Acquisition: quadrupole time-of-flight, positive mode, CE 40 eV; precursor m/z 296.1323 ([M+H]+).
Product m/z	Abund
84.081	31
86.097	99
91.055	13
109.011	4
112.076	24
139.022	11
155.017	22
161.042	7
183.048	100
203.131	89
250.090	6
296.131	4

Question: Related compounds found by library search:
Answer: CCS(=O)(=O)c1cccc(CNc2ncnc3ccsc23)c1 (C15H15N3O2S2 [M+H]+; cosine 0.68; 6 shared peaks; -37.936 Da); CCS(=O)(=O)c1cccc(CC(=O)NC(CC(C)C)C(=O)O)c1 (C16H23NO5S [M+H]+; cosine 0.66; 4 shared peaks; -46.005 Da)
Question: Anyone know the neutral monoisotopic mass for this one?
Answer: 295.1242
Question: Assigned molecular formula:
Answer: C15H21NO3S
Question: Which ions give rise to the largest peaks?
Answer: 203.131 C13H17NO+, 183.048 C9H11O2S+, 155.017 C7H7O2S+, 139.022 C7H7OS+, 112.076 C6H10NO+, 91.055 C7H7+, 86.097 C5H12N+, 84.081 C5H10N+
Question: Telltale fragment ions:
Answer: 91.055 = benzyl/tropylium; 84.081 = tetrahydropyridinium (piperidine type)
Question: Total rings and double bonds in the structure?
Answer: 6
Question: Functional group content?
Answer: amide, sulfone, benzene ring, piperidine
Question: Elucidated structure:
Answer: CCS(=O)(=O)c1cccc(CC(=O)N2CCCCC2)c1
